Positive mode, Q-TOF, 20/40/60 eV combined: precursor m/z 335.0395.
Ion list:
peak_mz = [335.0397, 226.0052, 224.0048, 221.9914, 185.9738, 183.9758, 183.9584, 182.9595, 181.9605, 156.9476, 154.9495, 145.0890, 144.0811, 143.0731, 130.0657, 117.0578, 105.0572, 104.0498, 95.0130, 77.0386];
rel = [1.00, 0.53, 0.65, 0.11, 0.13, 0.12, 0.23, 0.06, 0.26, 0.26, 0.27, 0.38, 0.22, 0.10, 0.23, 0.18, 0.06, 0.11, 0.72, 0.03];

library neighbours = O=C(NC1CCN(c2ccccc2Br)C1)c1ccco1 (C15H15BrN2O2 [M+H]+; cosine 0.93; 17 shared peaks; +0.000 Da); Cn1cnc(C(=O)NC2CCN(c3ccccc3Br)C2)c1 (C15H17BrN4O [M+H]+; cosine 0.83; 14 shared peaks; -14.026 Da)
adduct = [M+H]+
formula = C15H15BrN2O2
fragments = 181.9605 C7H5BrN+; 154.9495 C6H4Br+; 145.0890 C10H11N+; 130.0657 C9H8N+; 95.0130 C5H3O2+
smiles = O=C(NC1CCN(c2ccc(Br)cc2)C1)c1ccco1
